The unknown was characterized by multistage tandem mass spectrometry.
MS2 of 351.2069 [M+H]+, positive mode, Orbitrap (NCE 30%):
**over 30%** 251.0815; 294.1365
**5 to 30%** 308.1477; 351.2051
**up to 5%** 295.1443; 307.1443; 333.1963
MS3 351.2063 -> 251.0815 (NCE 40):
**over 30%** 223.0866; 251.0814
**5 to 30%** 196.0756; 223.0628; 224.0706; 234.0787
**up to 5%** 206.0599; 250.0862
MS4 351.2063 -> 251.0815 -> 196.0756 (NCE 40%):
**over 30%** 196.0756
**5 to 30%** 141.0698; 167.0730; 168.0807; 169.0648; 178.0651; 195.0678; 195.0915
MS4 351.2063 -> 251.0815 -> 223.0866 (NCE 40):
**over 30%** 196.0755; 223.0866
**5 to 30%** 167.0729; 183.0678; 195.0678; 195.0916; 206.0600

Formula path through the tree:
C22H27N2O2+ -(C7H16)-> C15H11N2O2+ -(C2HNO)-> C13H10NO+
C22H27N2O2+ -(C7H16)-> C15H11N2O2+ -(CO)-> C14H11N2O+
Question: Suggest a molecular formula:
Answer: C22H26N2O2
Question: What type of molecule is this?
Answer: Benzenoids > Anthracenes > Anthraquinones
Question: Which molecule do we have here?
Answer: Solvent blue 35
Question: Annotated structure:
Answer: CCCCNc1ccc(NCCCC)c2c1C(=O)c1ccccc1C2=O
